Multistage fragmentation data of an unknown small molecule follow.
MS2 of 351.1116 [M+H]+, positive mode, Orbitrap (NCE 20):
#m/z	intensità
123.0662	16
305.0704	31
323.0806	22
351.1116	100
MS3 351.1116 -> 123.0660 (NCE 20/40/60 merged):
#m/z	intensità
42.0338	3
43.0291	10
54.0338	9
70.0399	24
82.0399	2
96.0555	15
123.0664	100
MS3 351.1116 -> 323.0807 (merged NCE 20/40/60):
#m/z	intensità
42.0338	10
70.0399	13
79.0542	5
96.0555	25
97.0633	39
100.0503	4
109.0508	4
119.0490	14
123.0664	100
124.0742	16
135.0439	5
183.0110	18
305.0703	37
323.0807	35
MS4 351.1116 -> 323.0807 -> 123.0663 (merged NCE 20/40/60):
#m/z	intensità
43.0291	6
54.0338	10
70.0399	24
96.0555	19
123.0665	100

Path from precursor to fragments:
C15H19N4O4S+ -(C10H12O4S)-> C5H7N4+
C15H19N4O4S+ -(C2H4)-> C13H15N4O4S+ -(C8H8O4S)-> C5H7N4+
Identify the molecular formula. C15H18N4O4S. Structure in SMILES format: CCOC(=O)c1cc(S(=O)(=O)N2CCn3cnnc3C2)ccc1C.
